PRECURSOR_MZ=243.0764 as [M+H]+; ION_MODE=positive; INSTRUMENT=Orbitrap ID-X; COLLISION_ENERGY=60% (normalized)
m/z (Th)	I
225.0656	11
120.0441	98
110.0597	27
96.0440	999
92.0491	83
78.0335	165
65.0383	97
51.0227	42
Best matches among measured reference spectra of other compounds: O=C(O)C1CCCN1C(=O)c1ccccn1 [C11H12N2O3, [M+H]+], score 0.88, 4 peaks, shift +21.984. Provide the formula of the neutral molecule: C13H10N2O3. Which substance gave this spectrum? 4-(pyridine-2-amido)benzoic acid. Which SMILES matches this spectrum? O=C(O)c1ccc(NC(=O)c2ccccn2)cc1.
